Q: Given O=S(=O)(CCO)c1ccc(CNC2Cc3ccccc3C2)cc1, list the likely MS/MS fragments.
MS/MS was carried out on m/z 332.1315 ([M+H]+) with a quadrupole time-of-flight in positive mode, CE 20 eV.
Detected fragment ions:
High (>30%): [117.0704 [C9H9+] 332.1322 [C18H22NO3S+]]
Mid (5-30%): [91.0546 [C7H7+] 107.0498 199.0429 [C9H11O3S+] 205.1016 [C16H13+] 206.1084 [C16H14+] 216.0691 [C9H14NO3S+]]
Low (<5%): [132.0815 [C9H10N+] 207.1153 [C16H15+] 233.1081 269.0633 [C16H13O2S+] 315.1052 [C18H19O3S+]]
